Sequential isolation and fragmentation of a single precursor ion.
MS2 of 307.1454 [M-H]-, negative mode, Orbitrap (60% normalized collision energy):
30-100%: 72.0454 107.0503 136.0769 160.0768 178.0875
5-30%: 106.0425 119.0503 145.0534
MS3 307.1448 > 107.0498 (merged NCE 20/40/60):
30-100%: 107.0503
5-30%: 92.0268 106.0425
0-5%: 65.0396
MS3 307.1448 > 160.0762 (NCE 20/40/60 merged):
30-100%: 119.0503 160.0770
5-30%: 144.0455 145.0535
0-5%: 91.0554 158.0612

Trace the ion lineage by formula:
C19H19N2O2- -(C12H12N2O)-> C7H7O-
C19H19N2O2- -(C9H9NO)-> C10H10NO-
1. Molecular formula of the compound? C19H20N2O2
2. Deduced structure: CN(Cc1cccc(O)c1)C(=O)CCc1c[nH]c2ccccc12
